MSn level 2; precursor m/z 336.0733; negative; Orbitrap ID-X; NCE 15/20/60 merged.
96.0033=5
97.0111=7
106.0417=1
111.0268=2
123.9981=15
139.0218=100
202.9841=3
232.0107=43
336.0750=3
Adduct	[M-H]-
Candidate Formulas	C16H19NO3S2 (-0.2 ppm), C15H15NO8 (+2.4 ppm), C17H12FN5S (+2.5 ppm), C13H17F2NO5S (+3.0 ppm), C9H22ClFN3O3PS (+4.1 ppm); 41 CHNOPSFCl formulas within 5 ppm
Formula	C16H19NO3S2
Smiles	CC(=O)c1ccc(CCNS(=O)(=O)CCc2ccccc2)s1
